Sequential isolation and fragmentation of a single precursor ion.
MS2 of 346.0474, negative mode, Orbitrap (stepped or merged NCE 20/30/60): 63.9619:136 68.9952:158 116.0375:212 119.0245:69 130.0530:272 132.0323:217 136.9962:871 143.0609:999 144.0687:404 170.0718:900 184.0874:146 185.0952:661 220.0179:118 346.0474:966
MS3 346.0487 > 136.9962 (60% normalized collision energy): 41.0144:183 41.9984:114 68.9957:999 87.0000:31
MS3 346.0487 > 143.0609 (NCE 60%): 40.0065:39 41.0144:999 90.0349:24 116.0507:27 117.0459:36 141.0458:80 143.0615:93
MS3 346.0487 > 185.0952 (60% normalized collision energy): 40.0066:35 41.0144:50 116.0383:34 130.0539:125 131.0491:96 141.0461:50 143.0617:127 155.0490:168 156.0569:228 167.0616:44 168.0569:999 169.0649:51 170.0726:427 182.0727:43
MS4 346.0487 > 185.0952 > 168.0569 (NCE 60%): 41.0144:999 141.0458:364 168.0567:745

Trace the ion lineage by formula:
C13H11F3N3O3S- -(C10H11NO2S)-> C3F3N2O-
What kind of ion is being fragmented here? [M-H]-
Identify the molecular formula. C13H12F3N3O3S
Structure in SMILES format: c1cc(-c2noc(C(F)(F)F)n2)ccc1S(=O)(=O)NC1(C)CC1
